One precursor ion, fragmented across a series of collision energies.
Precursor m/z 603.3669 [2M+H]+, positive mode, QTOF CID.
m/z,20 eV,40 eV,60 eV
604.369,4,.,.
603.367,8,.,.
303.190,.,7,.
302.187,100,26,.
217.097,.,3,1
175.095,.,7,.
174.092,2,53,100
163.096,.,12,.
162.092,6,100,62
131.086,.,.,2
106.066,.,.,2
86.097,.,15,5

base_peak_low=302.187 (C17H24N3O2+); base_peak_high=174.092 (C11H12NO+)
1. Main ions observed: 302.187 C17H24N3O2+; 174.092 C11H12NO+; 162.092 C10H12NO+; 86.097 C5H12N+
2. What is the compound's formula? C17H23N3O2
3. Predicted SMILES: O=C(NCc1ccc(N2CCCC2=O)cc1)NC1CCCC1
